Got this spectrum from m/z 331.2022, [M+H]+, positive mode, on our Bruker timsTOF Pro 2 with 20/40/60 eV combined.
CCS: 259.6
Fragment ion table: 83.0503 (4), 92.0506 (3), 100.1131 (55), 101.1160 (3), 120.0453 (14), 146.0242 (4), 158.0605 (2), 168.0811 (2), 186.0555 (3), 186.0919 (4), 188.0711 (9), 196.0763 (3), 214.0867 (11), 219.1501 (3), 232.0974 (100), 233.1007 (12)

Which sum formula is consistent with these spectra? C19H26N2O3
Enter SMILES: CC1CCN(C(=O)c2ccccc2NC(=O)C2CCOCC2)CC1
